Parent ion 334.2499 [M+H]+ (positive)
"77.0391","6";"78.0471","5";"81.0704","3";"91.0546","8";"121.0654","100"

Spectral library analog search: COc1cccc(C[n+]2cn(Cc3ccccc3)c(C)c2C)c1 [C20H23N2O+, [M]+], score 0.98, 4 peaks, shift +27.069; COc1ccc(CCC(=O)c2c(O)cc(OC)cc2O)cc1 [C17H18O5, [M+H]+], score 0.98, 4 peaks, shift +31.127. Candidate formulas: C12H31N9S (+0.9 ppm), C17H36NO3P (-2.0 ppm), C19H31N3O2 (+3.0 ppm), C12H28FN9O (+7.6 ppm); 10 CHNOPSFCl formulas within 10 ppm. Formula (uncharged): C19H31N3O2. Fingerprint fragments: 121.0654 = methoxybenzyl; 91.0546 = benzyl/tropylium; 77.0391 = phenyl. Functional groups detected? methoxy; secondary amine; urea; benzene ring; piperidine. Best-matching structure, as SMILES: COc1ccc(CN(C)C(=O)NC2CC(C)(C)NC(C)(C)C2)cc1. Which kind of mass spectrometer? Bruker timsTOF Pro 2. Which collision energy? 60 eV. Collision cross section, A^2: 183.9.
